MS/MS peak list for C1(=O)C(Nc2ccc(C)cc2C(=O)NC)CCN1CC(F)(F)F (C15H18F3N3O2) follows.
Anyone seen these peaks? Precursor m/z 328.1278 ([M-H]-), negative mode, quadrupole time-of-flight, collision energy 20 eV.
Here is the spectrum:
abundant, > 30 % | 308.122 [C15H16F2N3O2-]
less abundant, 5–30 % | 163.086 [C9H11N2O-], 189.102 [C11H13N2O-], 288.115 [C15H15FN3O2-], 163.089, 173.074, 86.041 [C4H5FN-]
low abundance, ≤ 5 % | 189.105, 328.125 [C15H17F3N3O2-]
